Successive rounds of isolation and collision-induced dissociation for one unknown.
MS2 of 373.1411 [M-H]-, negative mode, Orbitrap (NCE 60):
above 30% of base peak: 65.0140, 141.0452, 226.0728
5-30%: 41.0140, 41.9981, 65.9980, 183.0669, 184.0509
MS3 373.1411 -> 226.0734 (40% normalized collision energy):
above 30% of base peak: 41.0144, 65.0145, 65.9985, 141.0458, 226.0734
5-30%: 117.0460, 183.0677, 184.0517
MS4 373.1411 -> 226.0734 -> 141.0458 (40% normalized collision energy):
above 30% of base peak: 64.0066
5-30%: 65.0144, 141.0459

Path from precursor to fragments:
C20H17N6O2- -(C9H9NO)-> C11H8N5O-
Question: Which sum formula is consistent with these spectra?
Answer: C20H18N6O2
Question: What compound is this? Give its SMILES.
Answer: NC(=O)CC(Nc1nc2c(cnn2-c2ccccc2)c(=O)[nH]1)c1ccccc1
